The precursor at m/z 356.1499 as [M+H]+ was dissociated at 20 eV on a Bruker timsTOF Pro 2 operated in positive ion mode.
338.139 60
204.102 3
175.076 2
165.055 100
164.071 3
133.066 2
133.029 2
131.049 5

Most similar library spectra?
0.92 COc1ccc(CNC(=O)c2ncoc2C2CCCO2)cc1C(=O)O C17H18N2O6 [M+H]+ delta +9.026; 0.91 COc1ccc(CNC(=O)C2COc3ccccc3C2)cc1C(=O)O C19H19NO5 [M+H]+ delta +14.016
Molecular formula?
C20H21NO5
Main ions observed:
338.139 C20H20NO4+; 165.055 C9H9O3+; 131.049 C9H7O+
Compute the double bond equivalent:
11
Best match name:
5-{[2-(3,4-dihydro-2H-1-benzopyran-4-yl)acetamido]methyl}-2-methoxybenzoic acid
Deduced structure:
COc1ccc(CNC(=O)CC2CCOc3ccccc32)cc1C(=O)O
